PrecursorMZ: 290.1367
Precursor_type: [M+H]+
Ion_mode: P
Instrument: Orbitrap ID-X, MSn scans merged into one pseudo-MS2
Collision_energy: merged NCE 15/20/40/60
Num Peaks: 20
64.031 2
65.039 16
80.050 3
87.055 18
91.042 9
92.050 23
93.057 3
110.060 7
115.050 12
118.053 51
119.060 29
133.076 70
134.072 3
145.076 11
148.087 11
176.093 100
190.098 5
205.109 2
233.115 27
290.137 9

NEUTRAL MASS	289.1287
FORMULA	C12H15N7O2
FRAGMENTS	233.115 C10H13N6O+, 176.093 C8H10N5+, 133.076 C8H9N2+, 119.060 C7H7N2+, 118.053 C7H6N2+
SMILES	N(C(=O)CNC(=O)CN)c1cccc(-c2nnnn2C)c1
